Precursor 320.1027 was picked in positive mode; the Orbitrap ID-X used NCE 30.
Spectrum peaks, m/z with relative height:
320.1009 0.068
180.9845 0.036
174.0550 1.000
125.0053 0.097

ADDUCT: [M+H]+
NEUTRAL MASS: 319.0957
CANDIDATE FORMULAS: C18H13N3O3 (-0.8 ppm), C14H17F3NO2P (+1.6 ppm), C10H15ClFN7O2 (-1.7 ppm), C13H13F4N3O2 (+3.2 ppm), C11H10FN9O2 (+4.0 ppm); 31 CHNOPSFCl formulas within 5 ppm
FORMULA: C18H13N3O3
FRAGMENTS: 174.0550 C10H8NO2+
SMILES: CC(C(=O)Nc1ccccc1C#N)N1C(=O)c2ccccc2C1=O
